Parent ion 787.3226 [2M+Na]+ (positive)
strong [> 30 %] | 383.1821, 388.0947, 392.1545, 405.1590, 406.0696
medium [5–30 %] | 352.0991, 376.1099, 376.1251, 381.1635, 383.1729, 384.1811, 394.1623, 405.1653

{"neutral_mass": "382.1693", "formula": "C22H23FN2O3", "rdbe": "12", "instrument": "Bruker timsTOF Pro 2", "collision_energy": "20 eV", "ccs": "258.6"}
